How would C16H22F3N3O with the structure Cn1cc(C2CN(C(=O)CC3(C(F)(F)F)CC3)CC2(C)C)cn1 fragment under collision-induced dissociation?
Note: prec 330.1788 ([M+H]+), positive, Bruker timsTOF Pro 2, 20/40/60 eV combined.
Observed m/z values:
abundant (>30%) at m/z 95.0612, 310.1737 [C16H22F2N3O+], 330.1799 [C16H23F3N3O+].
less abundant (5-30%) at m/z 103.0360 [C5H5F2+], 132.0625 [C6H8F2N+], 163.1237.
low abundance (<5%) at m/z 83.0299, 98.0972 [C6H12N+], 109.0771, 112.0564, 123.0923, 133.0743, 147.0925, 151.1236, 160.0575 [C7H8F2NO+].
